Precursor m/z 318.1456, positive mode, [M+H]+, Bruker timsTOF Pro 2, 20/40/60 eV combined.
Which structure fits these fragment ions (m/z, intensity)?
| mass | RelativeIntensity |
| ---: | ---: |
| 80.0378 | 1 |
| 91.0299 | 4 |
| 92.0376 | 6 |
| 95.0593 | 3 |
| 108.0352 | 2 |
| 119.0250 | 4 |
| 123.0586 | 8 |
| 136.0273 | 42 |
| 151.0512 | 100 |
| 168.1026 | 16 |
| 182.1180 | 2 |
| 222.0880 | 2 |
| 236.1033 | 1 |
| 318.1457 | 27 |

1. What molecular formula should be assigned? C16H19N3O4
2. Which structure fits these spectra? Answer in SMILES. COc1ncccc1NC(=O)N1CCOC(c2ccc(C)o2)C1
3. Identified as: N-(2-methoxypyridin-3-yl)-2-(5-methylfuran-2-yl)morpholine-4-carboxamide
